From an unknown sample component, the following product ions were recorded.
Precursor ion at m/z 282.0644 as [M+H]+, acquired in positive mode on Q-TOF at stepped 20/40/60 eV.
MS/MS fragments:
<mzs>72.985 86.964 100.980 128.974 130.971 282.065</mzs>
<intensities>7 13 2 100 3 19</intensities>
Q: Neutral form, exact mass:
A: 281.0567
Q: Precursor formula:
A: C12H13ClN3O3+
Q: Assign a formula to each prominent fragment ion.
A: 128.974 C5H2ClO2+; 72.985 C3H2Cl+
Q: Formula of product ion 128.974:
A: C5H2ClO2+
Q: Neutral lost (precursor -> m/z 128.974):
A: C7H11N3O
Q: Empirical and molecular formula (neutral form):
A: C12H12ClN3O3
Q: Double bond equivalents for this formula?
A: 8
Q: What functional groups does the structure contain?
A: amide, pyrrolidine, furan, aryl chloride
Q: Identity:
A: 5-[1-(2-chlorofuran-3-carbonyl)pyrrolidin-3-yl]-3-methyl-1,2,4-oxadiazole
Q: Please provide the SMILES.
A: Cc1noc(C2CCN(C(=O)c3ccoc3Cl)C2)n1
